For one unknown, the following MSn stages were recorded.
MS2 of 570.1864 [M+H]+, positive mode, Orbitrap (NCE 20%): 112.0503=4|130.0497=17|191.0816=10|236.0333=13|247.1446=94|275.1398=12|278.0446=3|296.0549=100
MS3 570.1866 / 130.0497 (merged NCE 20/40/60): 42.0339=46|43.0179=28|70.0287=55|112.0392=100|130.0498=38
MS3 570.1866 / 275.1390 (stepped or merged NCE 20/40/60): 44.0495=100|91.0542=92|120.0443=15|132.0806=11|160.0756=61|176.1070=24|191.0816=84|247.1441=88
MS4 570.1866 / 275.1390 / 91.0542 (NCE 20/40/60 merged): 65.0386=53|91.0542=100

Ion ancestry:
C26H28F4N3O7+, minus C21H20F4N2O4 gives C5H8NO3+
C26H28F4N3O7+, minus C11H9F4NO4 gives C15H19N2O3+
- Elemental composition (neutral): C26H27F4N3O7
- Give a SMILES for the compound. CC(NC(=O)C(=O)Nc1ccccc1C(C)(C)C)C(=O)NC(CC(=O)O)C(=O)COc1c(F)c(F)cc(F)c1F
- Identify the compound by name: Emricasan
